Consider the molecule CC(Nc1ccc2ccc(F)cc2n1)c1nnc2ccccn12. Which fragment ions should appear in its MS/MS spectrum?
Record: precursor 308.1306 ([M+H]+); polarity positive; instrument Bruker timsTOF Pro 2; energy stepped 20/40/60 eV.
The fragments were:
above 30% of base peak: 93.0447, 146.0719 | 5-30%: 120.0560, 146.0406, 189.0828, 308.1310 | below 5%: 66.0339, 162.0719, 163.0677
